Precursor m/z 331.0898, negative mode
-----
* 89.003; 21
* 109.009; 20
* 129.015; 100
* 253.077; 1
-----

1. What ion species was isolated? [M-H]-
2. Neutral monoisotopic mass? 332.0972
3. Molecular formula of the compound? C17H14F2N2O3
4. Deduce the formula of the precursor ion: C17H13F2N2O3-
5. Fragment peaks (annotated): 129.015 C6H3F2O-, 109.009 C6H2FO-, 89.003 C6HO-
6. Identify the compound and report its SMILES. O=C(COc1cc(F)ccc1F)Nc1ccc2c(c1)CCC(=O)N2
7. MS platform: Bruker timsTOF Pro 2
8. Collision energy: 60 eV
9. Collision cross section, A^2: 192.0
